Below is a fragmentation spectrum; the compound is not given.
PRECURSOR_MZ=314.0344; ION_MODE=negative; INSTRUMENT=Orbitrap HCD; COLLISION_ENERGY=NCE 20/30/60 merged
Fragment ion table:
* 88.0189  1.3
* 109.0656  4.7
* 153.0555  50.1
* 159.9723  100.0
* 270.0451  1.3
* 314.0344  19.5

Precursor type [M-H]-; M(neutral) = 314.0344 + 1.0073 = 315.0417 Da.
34 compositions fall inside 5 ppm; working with C14H15Cl2NO3 (-3.9 ppm; RDBE 7).
Given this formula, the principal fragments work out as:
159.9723 C6H4Cl2N-, loss of C8H10O3
153.0555 C8H9O3-, loss of C6H5Cl2N
109.0656 C7H9O-, loss of C7H5Cl2NO2
Structural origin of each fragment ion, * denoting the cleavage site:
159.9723 *Nc1cc(Cl)cc(Cl)c1
153.0555 *C(=O)C1CCCCC1C(=O)O
Name: (1R,2S)-VU0155041; Formula: C14H15Cl2NO3; SMILES: O=C(O)C1CCCCC1C(=O)Nc1cc(Cl)cc(Cl)c1
